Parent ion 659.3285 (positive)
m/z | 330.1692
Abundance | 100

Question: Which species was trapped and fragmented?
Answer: [2M+H]+
Question: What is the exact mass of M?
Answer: 329.1600
Question: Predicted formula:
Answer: C15H19N7O2
Question: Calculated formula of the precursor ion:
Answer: C30H39N14O4+
Question: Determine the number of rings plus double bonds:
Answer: 10
Question: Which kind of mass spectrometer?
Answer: Bruker timsTOF Pro 2
Question: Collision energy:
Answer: 20 eV
Question: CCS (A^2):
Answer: 239.8
